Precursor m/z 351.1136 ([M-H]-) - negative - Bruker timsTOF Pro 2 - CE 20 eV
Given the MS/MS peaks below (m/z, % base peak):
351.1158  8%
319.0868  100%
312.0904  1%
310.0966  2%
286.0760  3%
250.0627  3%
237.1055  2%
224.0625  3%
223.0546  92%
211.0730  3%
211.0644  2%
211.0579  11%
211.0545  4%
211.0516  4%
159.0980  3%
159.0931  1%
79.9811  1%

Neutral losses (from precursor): CH4O (methanol) to 319.0868
Top-ranked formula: C15H20N4O4S
Q: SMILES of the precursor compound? COCCc1noc(CN2CCCc3ccc(S(N)(=O)=O)cc32)n1
Exam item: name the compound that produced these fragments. 1-{[3-(2-methoxyethyl)-1,2,4-oxadiazol-5-yl]methyl}-1,2,3,4-tetrahydroquinoline-7-sulfonamide
